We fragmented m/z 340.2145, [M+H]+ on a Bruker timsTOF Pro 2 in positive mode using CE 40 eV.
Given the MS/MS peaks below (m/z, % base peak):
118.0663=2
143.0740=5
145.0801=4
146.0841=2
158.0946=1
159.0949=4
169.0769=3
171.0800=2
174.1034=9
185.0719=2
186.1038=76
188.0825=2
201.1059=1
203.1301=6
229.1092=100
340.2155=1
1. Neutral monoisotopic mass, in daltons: 339.2059
2. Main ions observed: 229.1092 C12H13N4O+, 203.1301 C11H15N4+, 186.1038 C11H12N3+, 174.1034 C10H12N3+, 169.0769 C11H9N2+
3. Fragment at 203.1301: C11H15N4+
4. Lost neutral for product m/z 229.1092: C7H13N
5. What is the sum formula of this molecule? C19H25N5O
6. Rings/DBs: 10
7. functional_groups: urea, pyridine, pyrazole
8. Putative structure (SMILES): Cc1cc(C)n(-c2ccc(CNC(=O)NCC3CC=CCC3)cn2)n1
